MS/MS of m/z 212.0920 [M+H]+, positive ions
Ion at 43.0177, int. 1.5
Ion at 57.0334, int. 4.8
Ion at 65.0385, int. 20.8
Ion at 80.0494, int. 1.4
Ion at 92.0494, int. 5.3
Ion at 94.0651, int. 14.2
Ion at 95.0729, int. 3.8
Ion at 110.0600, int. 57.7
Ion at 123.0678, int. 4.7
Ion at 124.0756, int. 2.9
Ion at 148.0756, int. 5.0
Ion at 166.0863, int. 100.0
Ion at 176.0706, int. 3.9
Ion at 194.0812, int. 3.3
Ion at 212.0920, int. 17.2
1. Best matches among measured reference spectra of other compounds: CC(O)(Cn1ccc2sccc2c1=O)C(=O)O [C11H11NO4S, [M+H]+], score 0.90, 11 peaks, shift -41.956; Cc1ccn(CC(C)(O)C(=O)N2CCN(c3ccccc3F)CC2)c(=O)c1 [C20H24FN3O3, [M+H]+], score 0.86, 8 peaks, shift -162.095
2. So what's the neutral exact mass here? 211.0845
3. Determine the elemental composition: C10H13NO4
4. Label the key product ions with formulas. 166.0863 C9H12NO2+; 148.0756 C9H10NO+; 110.0600 C6H8NO+; 94.0651 C6H8N+; 92.0494 C6H6N+
5. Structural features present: carboxylic acid; alcohol; pyridine
6. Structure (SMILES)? Cc1ccn(CC(C)(O)C(=O)O)c(=O)c1
7. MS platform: Orbitrap ID-X, MSn scans merged into one pseudo-MS2
8. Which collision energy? merged NCE 20/30/40/60
